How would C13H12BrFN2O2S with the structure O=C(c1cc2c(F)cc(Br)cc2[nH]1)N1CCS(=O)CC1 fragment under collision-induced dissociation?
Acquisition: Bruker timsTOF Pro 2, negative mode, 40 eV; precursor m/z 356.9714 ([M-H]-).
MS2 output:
STRONG: 211.952; 280.972
MEDIUM: 78.918; 210.942; 278.956; 304.973
WEAK: 100.021; 253.962; 297.935; 320.952
CCS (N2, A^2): 169.8
